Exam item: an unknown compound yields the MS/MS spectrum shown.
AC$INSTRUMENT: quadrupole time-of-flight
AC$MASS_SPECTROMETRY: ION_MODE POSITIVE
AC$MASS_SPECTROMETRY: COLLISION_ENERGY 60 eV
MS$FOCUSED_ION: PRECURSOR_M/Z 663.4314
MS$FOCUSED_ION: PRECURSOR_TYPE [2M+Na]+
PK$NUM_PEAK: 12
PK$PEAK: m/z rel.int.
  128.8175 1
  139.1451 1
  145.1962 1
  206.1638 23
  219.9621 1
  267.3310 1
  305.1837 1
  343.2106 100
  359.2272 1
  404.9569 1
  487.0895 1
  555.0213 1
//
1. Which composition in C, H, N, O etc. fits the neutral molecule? C17H28N4O2
2. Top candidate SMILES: CCN1CCN(C2CCN(C(=O)NCCc3ccco3)C2)CC1
3. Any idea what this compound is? 3-(4-ethylpiperazin-1-yl)-N-[2-(furan-2-yl)ethyl]pyrrolidine-1-carboxamide
